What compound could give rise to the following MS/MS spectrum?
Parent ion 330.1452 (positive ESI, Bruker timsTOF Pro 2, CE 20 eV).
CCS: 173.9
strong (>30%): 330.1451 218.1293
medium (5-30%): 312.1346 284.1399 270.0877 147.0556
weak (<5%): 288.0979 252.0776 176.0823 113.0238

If [M+H]+ is correct, the neutral compound is 330.1452 - 1.0073 = 329.1379 Da.
Accurate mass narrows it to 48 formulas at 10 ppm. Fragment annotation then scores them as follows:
C17H19N3O4 +1.1 ppm, 99%
C12H20ClN7O2 +3.7 ppm, 98%
C11H20N7O3P +4.3 ppm, 100%
Fragment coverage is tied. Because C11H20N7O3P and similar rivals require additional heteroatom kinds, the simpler C17H19N3O4 is chosen (+1.1 ppm; RDBE 10).
Peak-by-peak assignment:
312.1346 C17H18N3O3+, loss of water (H2O)
284.1399 C16H18N3O2+, loss of formic acid (or H2O + CO) (CH2O2)
270.0877 C14H12N3O3+, loss of C3H8O
218.1293 C12H16N3O+, loss of C5H4O3
147.0556 C8H7N2O+, loss of C9H13NO3
113.0238 C5H5O3+, loss of C12H15N3O
Everything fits 2-{[(4-oxo-3,4-dihydroquinazolin-2-yl)methyl](propan-2-yl)carbamoyl}cyclopropane-1-carboxylic acid, C17H19N3O4, SMILES CC(C)N(Cc1nc2ccccc2c(=O)[nH]1)C(=O)C1CC1C(=O)O.
